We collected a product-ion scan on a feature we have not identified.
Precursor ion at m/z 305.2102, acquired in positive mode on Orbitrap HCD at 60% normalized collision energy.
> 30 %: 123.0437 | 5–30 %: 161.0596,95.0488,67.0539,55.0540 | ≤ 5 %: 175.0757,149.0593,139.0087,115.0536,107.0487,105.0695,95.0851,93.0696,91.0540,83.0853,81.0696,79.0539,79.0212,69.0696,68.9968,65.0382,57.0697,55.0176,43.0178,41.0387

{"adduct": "[M+H-H2O]+", "formula": "C19H30O4", "smiles": "CC(O)CCCCCCCCCC(=O)Cc1cc(O)cc(O)c1"}
